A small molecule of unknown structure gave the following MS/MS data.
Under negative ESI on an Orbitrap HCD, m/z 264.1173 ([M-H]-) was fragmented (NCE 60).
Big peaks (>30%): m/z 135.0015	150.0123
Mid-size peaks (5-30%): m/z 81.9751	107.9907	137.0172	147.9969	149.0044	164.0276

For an [M-H]- ion, the uncharged species has mass 264.1173 + 1.0073 = 265.1246 Da.
5 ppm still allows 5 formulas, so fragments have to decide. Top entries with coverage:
C12H21ClFNO2 +0.3 ppm, 86%
C11H21FNO3P +1.0 ppm, 6%
C13H19N3OS -1.2 ppm, 100%
C10H17F2N3O3 +2.9 ppm, 27%
Final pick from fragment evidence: C13H19N3OS, at -1.2 ppm, RDBE 6.
Product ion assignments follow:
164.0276 C7H6N3S-, loss of C6H12O
150.0123 C6H4N3S-, loss of C7H14O
149.0044 C6H3N3S-, loss of C7H15O
147.9969 C6H2N3S-, loss of C7H16O
137.0172 C6H5N2S-, loss of C7H13NO
135.0015 C6H3N2S-, loss of C7H15NO
Putative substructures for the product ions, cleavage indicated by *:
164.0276 *CNc1ncnc2ccsc12
150.0123 *Nc1ncnc2ccsc12
149.0044 *Nc1ncnc2ccsc12
147.9969 *Nc1ncnc2ccsc12
Correct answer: n1cnc(NCC(O)CC(C)(C)C)c2sccc12 with formula C13H19N3OS
